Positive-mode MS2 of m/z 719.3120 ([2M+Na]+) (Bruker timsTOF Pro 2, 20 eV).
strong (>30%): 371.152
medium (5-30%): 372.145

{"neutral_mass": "348.1620", "formula": "C17H24N4O2S"}
